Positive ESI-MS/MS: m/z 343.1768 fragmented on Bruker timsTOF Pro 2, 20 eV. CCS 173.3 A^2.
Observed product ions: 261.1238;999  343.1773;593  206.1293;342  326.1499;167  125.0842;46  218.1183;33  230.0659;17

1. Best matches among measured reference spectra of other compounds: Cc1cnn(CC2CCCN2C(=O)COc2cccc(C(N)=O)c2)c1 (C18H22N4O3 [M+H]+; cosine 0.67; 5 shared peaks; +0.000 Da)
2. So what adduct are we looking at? [M+H]+
3. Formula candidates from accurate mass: C10H24ClFN8O2 (+0.1 ppm), C9H24FN8O3P (+0.6 ppm), C18H22N4O3 (+1.0 ppm), C13H25F3N4OS (-1.7 ppm), C16H29F3S2 (+9.5 ppm); 49 CHNOPSFCl formulas within 10 ppm
4. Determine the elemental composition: C18H22N4O3
5. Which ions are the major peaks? 326.1499 C18H20N3O3+; 261.1238 C14H17N2O3+; 218.1183 C13H16NO2+; 206.1293 C11H16N3O+
6. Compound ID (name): 4-(2-{2-[(4-methyl-1H-pyrazol-1-yl)methyl]pyrrolidin-1-yl}-2-oxoethoxy)benzamide
7. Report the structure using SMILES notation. Cc1cnn(CC2CCCN2C(=O)COc2ccc(C(N)=O)cc2)c1
